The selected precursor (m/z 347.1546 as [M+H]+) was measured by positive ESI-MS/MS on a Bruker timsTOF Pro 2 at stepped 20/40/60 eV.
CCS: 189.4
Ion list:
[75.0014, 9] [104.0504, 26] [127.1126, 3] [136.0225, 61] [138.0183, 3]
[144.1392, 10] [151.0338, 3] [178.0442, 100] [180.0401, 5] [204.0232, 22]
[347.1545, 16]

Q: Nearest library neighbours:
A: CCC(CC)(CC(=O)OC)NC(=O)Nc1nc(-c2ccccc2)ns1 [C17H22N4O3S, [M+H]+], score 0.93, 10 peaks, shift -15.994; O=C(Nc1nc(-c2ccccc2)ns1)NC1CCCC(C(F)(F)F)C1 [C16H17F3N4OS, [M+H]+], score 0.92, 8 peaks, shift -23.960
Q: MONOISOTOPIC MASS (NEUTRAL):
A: 346.1463
Q: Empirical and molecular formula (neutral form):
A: C17H22N4O2S
Q: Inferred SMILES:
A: CCC(NC(=O)Nc1nc(-c2ccccc2)ns1)C1CCOCC1
